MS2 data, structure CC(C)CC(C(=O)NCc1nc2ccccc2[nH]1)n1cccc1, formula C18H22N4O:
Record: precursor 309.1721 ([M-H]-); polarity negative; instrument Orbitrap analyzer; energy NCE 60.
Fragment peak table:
[146.0715]=999 | [117.0451]=184 | [41.9980]=178 | [66.0343]=65 | [130.0529]=52
